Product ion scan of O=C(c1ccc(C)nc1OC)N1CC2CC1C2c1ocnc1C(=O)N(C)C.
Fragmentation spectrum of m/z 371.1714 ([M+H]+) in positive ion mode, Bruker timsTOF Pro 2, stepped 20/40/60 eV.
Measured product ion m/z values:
strong (>30%): 150.056 [C8H8NO2+]
medium (5-30%): 92.050 [C6H6N+] 120.045 [C7H6NO+] 371.172 [C19H23N4O4+]
weak (<5%): 94.066 [C6H8N+] 179.082 [C9H11N2O2+]
